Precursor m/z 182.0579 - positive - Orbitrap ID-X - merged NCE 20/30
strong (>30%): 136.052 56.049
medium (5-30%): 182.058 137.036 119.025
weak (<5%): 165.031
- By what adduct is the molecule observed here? [M+H]+
- Identify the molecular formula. C5H12NO4P
- In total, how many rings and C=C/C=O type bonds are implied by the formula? 1
- Can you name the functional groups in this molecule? carboxylic acid, primary amine
- Proposed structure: CP(=O)(O)CCC(N)C(=O)O
- Structure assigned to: Phosphinothricin
